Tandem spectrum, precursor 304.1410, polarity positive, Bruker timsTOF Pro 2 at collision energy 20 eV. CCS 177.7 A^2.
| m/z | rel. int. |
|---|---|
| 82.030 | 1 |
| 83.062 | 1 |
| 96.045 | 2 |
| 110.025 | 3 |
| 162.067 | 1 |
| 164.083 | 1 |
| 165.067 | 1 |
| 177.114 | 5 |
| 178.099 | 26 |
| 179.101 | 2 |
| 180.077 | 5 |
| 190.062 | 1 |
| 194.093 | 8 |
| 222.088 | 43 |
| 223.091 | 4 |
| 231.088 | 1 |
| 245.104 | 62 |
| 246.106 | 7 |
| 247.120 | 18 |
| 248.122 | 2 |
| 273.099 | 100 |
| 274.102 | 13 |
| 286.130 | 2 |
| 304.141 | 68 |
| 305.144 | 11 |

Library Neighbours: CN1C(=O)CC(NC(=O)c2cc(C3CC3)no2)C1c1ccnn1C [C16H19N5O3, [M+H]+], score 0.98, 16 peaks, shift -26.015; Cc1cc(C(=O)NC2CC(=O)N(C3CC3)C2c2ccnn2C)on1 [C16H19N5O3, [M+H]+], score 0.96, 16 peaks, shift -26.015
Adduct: [M+H]+
Formula: C14H17N5O3
Precursor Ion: C14H18N5O3+
Fragments: 273.099 C13H13N4O3+, 245.104 C12H13N4O2+, 222.088 C10H12N3O3+
Neutral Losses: CH5N (methylamine) to 273.099
Rdbe: 9
Groups: amide, lactam, pyrazole
Smiles: C1C(=O)N(C)C(c2ccnn2C)C1NC(=O)c1cc(C)no1
